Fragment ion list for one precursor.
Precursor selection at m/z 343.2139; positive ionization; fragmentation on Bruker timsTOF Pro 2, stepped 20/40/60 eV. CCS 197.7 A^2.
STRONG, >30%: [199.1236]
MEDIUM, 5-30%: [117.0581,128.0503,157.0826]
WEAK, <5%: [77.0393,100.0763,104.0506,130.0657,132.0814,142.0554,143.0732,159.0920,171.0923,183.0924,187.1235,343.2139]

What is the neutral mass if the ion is [M+H]+? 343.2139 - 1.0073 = 342.2066 Da.
formula_candidates=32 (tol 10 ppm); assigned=C19H26N4O2; error=+3.1 ppm; rdbe=9
Which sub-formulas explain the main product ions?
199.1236 C13H15N2+, loss of C6H12N2O2
171.0923 C11H11N2+, loss of C8H16N2O2
159.0920 C10H11N2+, loss of C9H16N2O2
128.0503 C9H6N+, loss of C10H21N3O2
Proposed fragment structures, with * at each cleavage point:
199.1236 *Cc1cn(-c2ccccc2)nc1C(C)C
159.0920 *Cc1cn(-c2ccccc2)nc1*
It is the C19H26N4O2 compound drawn as COC1CNC(C(=O)NCc2cn(-c3ccccc3)nc2C(C)C)C1.
